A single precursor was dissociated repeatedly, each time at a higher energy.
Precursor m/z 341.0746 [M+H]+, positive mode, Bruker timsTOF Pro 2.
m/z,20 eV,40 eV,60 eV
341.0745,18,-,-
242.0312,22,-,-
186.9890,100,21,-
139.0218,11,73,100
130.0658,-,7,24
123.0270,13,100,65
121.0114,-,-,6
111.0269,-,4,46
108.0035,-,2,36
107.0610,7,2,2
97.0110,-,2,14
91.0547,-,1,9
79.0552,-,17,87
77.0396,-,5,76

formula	C13H16N4O3S2
smiles	CSc1ccc(S(=O)(=O)N2CC(n3cc(CO)nn3)C2)cc1
